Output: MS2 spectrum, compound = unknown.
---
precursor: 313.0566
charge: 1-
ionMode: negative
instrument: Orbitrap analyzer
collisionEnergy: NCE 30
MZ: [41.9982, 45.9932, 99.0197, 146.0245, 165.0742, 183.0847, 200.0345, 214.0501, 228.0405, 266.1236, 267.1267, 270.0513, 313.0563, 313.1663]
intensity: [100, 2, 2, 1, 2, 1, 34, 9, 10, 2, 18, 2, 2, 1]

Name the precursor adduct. [M-H]-. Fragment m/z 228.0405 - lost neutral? C3H3NO2. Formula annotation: C14H10N4O5. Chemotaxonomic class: Organoheterocyclic compounds > Azolidines > Imidazolidines. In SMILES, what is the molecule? O=C1CN(N=Cc2ccc(-c3ccc([N+](=O)[O-])cc3)o2)C(=O)N1. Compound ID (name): dantrolene.
